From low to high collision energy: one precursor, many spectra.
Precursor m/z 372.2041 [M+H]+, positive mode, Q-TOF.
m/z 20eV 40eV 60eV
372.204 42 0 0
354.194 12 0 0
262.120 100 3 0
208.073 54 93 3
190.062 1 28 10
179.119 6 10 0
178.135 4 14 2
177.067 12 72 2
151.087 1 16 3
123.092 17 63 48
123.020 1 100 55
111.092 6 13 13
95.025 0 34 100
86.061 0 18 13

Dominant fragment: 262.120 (C13H16N3O3+) at low energy, 95.025 (C4H3N2O+) at high energy.
Question: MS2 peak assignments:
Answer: 354.194 C19H24N5O2+; 262.120 C13H16N3O3+; 208.073 C9H10N3O3+; 190.062 C9H8N3O2+; 178.135 C10H16N3+; 177.067 C9H9N2O2+; 151.087 C8H11N2O+; 123.092 C7H11N2+
Question: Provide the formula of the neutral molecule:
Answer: C19H25N5O3
Question: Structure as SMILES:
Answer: Cc1nn(C)c(C)c1C1OCCC1NC(=O)c1cnc(OCC2CC2)cn1
